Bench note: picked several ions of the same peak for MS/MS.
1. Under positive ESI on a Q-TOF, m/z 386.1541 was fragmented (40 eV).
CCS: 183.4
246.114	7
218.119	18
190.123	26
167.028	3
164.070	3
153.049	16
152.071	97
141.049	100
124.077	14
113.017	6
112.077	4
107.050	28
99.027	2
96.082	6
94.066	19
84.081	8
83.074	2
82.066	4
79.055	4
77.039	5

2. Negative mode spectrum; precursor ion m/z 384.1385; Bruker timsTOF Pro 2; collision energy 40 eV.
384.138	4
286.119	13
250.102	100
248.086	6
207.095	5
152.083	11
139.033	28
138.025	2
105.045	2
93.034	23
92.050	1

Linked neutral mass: 385.1468 from 386.1541 as [M+H]+, 385.1458 from 384.1385 as [M-H]-
Question: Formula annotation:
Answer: C20H23N3O3S
Question: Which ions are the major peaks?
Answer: from the [M+H]+ precursor, 190.123 C12H16NO+, 152.071 C8H10NO2+, 141.049 C6H9N2S+, 107.050 C7H7O+, 94.066 C6H8N+
Question: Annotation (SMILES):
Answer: O=C(Nc1nc(C2CC2)cs1)C1CCCN(C(=O)COc2ccccc2)C1
